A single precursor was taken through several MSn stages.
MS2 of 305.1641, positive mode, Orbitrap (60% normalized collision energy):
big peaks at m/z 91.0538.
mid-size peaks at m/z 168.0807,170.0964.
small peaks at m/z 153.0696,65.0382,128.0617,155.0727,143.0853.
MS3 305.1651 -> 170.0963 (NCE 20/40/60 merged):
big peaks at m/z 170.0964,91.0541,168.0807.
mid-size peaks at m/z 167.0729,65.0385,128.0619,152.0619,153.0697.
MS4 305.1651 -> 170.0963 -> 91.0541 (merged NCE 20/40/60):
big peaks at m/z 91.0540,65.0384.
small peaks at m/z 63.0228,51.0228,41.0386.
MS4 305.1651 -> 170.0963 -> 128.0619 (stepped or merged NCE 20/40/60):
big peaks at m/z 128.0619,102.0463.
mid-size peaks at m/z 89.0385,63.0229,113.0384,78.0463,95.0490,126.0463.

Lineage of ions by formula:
C20H21N2O+ -(C8H9NO)-> C12H12N+ -(C5H5N)-> C7H7+
C20H21N2O+ -(C8H9NO)-> C12H12N+ -(C2H4N)-> C10H8+
ADDUCT	[M+H]+
FORMULA	C20H20N2O
SMILES	O=C(NCc1ccccc1)C(Cc1ccccc1)n1cccc1
NAME	N-benzyl-3-phenyl-2-(1H-pyrrol-1-yl)propanamide
